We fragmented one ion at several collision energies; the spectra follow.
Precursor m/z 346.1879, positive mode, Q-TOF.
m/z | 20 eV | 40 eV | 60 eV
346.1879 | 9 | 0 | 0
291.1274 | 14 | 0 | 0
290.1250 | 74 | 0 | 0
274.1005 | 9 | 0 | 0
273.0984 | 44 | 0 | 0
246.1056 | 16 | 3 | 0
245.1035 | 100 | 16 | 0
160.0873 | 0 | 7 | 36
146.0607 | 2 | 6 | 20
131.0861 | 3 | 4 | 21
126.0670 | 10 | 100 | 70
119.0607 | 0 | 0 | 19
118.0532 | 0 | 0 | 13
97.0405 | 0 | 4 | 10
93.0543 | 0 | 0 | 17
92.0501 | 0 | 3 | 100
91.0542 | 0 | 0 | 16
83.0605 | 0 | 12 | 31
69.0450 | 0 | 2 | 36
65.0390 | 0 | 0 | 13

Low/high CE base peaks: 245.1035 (C12H13N4O2+) / 92.0501 (C6H6N+).
ADDUCT: [M+H]+
FRAGMENTS: 290.1250 C13H16N5O3+, 273.0984 C13H13N4O3+, 245.1035 C12H13N4O2+, 160.0873 C9H10N3+, 146.0607 C9H8NO+, 126.0670 C5H8N3O+, 119.0607 C7H7N2+, 118.0532 C7H6N2+
FORMULA: C17H23N5O3
SMILES: CC1NC(C(=O)NCC(=O)NC(C)(C)C)=NN(c2ccccc2)C1=O
